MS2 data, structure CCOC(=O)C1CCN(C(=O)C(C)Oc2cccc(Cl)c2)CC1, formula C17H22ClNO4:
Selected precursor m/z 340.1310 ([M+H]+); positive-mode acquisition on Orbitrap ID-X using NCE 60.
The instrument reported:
82.0651 ... 100%, 156.1018 ... 53%, 155.0257 ... 40%, 84.0807 ... 27%, 112.0757 ... 26%, 91.0542 ... 23%, 57.0573 ... 17%, 56.0495 ... 14%, 127.0308 ... 14%, 184.1331 ... 12%, 120.0569 ... 11%, 158.1175 ... 8%
